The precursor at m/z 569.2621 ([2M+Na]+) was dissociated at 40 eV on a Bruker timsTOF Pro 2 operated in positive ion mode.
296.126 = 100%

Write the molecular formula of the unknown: C16H19NO3. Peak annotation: 296.126 C16H19NNaO3+.
